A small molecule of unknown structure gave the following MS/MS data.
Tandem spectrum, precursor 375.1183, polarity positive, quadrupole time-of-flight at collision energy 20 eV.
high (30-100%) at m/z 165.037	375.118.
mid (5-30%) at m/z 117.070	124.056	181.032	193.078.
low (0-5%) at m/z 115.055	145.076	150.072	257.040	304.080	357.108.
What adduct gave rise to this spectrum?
[M+H]+
Which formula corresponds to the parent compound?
C19H19FN2O3S
SMILES:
O=C1C(NS(=O)(=O)c2ccc3c(c2)CCC3)CCN1c1ccccc1F
